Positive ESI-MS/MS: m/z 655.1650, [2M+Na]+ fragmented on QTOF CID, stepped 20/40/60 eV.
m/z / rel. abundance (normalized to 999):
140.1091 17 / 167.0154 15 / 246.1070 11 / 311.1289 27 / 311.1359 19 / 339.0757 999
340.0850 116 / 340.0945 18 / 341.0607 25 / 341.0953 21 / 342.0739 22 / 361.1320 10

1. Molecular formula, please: C16H16N2O3S
2. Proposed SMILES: O=c1c2ccccc2nc(SCCCO)n1Cc1ccco1
3. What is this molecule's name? 3-[(furan-2-yl)methyl]-2-[(3-hydroxypropyl)sulfanyl]-3,4-dihydroquinazolin-4-one
